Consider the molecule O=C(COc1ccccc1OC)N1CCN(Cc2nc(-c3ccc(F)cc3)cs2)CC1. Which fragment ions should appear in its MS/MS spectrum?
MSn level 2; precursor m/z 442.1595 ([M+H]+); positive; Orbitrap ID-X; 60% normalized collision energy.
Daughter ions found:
strong (>30%): 70.0648 84.0679 97.0758 99.0914 122.0360 137.0596 152.0090 192.0280
